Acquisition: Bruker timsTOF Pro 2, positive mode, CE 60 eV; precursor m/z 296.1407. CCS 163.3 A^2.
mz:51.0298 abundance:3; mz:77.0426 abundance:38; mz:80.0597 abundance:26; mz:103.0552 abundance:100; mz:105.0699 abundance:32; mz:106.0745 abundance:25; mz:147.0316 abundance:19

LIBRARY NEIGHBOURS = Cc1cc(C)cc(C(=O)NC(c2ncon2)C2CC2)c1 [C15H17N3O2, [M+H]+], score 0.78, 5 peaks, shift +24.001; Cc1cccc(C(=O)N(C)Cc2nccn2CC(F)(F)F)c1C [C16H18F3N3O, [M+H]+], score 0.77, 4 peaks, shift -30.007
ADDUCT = [M+H]+
CANDIDATE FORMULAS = C12H20F3N3S (+1.4 ppm), C17H17N3O2 (+4.6 ppm), C13H23ClFNO3 (-5.5 ppm), C12H15F2N7 (-7.7 ppm), C22H17N (-9.1 ppm); 23 CHNOPSFCl formulas within 10 ppm
FORMULA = C17H17N3O2
PRECURSOR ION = C17H18N3O2+
FRAGMENTS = 105.0699 C8H9+; 103.0552 C8H7+
GROUPS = methoxy; benzene ring; pyrimidine
SMILES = COc1ccccc1CCNc1nc2ccccc2c(=O)[nH]1
